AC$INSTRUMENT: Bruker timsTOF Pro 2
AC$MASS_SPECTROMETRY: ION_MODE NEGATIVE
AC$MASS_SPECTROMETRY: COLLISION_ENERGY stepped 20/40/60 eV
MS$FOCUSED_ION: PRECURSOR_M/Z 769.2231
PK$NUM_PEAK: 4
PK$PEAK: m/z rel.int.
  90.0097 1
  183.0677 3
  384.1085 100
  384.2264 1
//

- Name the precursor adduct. [2M-H]-
- Enter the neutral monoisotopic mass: 385.1150
- Proposed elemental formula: C19H14F3N5O
- Which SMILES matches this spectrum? c1c(C)cc(C(F)(F)F)cc1NC(=O)c1ccc(-n2ncc(C#N)c2N)cc1
